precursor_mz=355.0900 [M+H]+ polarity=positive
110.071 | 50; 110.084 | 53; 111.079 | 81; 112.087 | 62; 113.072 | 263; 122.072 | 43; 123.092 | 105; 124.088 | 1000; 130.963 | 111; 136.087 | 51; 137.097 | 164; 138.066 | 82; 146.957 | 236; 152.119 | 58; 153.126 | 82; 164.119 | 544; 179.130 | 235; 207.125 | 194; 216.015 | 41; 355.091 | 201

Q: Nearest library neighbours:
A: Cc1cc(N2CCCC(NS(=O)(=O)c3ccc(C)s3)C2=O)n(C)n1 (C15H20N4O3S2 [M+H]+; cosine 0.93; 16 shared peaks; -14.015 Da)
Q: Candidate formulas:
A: C14H18N4O3S2 (+2.0 ppm), C9H20ClFN2O9 (-4.0 ppm), C9H19ClN8OS2 (+4.4 ppm), C15H11FN8S (+4.5 ppm); 128 CHNOPSFCl formulas within 10 ppm
Q: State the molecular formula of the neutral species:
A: C14H18N4O3S2
Q: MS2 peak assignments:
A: 179.130 C9H15N4+, 164.119 C9H14N3+, 146.957 C4H3O2S2+, 124.088 C6H10N3+, 113.072 C5H9N2O+
Q: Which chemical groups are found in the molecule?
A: lactam; sulfonamide; thiophene; pyrazole
Q: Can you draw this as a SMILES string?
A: Cc1cc(N2CCCC(NS(=O)(=O)c3cccs3)C2=O)n(C)n1
Q: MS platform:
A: Bruker timsTOF Pro 2
Q: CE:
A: 40 eV
Q: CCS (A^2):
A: 177.8
